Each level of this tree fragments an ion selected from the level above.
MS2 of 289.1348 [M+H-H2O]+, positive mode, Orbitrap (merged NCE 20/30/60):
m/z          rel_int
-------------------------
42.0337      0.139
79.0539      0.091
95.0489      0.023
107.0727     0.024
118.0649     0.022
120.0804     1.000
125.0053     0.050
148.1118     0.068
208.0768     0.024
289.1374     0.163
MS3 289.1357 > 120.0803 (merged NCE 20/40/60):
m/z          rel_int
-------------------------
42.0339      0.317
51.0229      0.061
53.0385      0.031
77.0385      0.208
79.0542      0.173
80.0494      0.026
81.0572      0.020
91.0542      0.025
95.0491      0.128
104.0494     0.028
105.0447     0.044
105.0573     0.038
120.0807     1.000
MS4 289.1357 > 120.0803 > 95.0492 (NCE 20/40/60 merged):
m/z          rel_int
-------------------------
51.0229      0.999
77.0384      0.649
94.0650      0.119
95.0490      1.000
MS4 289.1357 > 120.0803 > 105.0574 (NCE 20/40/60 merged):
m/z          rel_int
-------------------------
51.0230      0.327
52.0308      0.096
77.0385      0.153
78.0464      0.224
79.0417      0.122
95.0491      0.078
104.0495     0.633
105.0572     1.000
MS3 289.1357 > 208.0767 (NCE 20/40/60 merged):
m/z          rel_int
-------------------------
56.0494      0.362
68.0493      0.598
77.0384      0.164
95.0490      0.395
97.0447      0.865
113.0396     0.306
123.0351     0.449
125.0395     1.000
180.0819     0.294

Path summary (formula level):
C16H18FN2O2+ -(C8H8FNO2)-> C8H10N+ -(CH3)-> C7H7N+
C16H18FN2O2+ -(C5H7N)-> C11H11FNO2+
Candidate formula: C16H19FN2O3. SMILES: Cn1cccc1C(O)CCNC(=O)COc1ccccc1F.
